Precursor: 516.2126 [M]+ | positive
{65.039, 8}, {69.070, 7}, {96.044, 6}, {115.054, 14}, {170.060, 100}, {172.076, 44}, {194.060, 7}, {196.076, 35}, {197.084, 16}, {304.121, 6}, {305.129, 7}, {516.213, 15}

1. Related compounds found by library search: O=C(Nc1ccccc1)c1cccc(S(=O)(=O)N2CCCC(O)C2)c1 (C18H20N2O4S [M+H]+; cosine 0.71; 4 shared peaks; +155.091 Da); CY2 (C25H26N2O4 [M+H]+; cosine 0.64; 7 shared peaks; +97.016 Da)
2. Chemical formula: C29H30N3O6+
3. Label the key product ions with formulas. 305.129 C19H17N2O2+; 197.084 C13H11NO+; 196.076 C13H10NO+; 172.076 C11H10NO+; 170.060 C11H8NO+; 115.054 C9H7+; 69.070 C5H9+; 65.039 C5H5+
4. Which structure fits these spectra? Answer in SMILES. c12ccccc1N(CC)C(=CC=Cc1oc3ccccc3[n+]1CCCCCC(=O)ON1C(=O)CCC1=O)O2
5. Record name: CY2-SE
6. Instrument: Orbitrap ID-X, MSn scans merged into one pseudo-MS2
7. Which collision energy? stepped or merged NCE 20/40/60
